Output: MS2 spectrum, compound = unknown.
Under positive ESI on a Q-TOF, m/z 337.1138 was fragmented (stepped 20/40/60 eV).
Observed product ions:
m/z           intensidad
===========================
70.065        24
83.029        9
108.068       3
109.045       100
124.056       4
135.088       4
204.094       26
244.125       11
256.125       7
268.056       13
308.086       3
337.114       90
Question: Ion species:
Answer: [M+H]+
Question: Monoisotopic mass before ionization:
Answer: 336.1056
Question: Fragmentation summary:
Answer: 268.056 C11H11FN3O2S+, 109.045 C7H6F+, 70.065 C4H8N+
Question: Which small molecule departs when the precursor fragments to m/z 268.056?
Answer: C4H7N
Question: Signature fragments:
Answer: 109.045 = fluorobenzyl; 70.065 = pyrrolinium (proline/pyrrolidine immonium)
Question: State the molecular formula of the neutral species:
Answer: C15H17FN4O2S
Question: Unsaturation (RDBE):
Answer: 9
Question: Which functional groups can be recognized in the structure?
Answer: secondary amine; aniline nitrogen; sulfonamide; benzene ring; pyrrolidine; aryl fluoride
Question: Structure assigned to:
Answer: 1-(3-fluorophenyl)-N-[6-(pyrrolidin-2-yl)pyridazin-3-yl]methanesulfonamide
Question: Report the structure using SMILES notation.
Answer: O=S(=O)(Cc1cccc(F)c1)Nc1ccc(C2CCCN2)nn1
